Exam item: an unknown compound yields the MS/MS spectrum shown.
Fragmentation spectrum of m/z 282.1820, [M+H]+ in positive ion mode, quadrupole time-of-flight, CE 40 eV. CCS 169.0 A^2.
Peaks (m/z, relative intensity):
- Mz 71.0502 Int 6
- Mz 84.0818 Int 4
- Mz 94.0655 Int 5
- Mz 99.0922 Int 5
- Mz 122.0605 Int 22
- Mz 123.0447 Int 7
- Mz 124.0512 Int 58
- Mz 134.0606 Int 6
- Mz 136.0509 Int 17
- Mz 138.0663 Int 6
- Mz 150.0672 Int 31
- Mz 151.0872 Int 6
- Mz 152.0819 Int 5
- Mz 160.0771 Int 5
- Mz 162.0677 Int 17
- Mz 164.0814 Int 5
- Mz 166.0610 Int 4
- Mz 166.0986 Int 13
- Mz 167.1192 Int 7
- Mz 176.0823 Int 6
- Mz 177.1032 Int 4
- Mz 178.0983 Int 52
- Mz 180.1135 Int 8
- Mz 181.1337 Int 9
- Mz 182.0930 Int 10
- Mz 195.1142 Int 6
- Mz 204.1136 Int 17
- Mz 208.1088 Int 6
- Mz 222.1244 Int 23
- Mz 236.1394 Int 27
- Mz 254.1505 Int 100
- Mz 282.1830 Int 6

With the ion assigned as [M+H]+, the free molecule has mass 282.1820 - 1.0073 = 281.1747.
A 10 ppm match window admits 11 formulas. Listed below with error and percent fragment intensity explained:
C14H23N3O3 +2.8 ppm, 91%
C12H28NO4P -3.1 ppm, 54%
C12H20FN7 -6.0 ppm, 62%
C8H24N7O2P +6.5 ppm, 64%
Assigned: C14H23N3O3; ppm error +2.8; rings + double bonds 5.
Interpreting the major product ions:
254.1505 C12H20N3O3+, loss of ethylene (C2H4)
236.1394 C12H18N3O2+, loss of ethanol (C2H6O)
222.1244 C11H16N3O2+, loss of C3H8O
178.0983 C9H12N3O+, loss of C5H12O2
150.0672 C7H8N3O+, loss of C7H16O2
124.0512 C5H6N3O+, loss of C9H18O2
122.0605 C7H8NO+, loss of C7H16N2O2
Give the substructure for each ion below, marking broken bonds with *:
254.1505 *Oc1cc(N2CC(COC)OC(C)(C)C2)ncn1
Annotated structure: 4-(6-ethoxypyrimidin-4-yl)-6-(methoxymethyl)-2,2-dimethylmorpholine (C14H23N3O3), CCOc1cc(N2CC(COC)OC(C)(C)C2)ncn1
